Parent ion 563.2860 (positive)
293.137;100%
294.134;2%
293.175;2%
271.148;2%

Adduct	[2M+Na]+
Formula	C15H18N4O
Fragments	293.137 C15H18N4NaO+
Instrument	Bruker timsTOF Pro 2
Collision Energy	20/40/60 eV combined
Ccs	248.1
